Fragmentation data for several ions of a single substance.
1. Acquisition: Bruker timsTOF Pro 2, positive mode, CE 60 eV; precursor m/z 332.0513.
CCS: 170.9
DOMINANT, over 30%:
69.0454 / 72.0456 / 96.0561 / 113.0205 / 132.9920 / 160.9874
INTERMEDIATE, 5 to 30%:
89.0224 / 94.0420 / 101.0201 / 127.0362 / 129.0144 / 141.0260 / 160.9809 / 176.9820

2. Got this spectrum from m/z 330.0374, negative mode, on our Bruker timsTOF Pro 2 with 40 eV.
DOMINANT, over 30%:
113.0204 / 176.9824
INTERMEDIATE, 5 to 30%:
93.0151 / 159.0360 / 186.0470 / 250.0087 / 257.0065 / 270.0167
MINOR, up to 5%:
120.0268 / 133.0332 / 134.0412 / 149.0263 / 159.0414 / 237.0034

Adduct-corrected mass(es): 331.0440 from 332.0513 as [M+H]+, 331.0447 from 330.0374 as [M-H]-.
What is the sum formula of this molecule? C12H11F2N3O4S. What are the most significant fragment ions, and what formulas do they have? from the [M+H]+ precursor, 176.9820 C6H3F2O2S+; 113.0205 C6H3F2+; 96.0561 C4H6N3+; 69.0454 C3H5N2+. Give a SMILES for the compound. COC(=O)Cn1cc(NS(=O)(=O)c2ccc(F)cc2F)cn1.
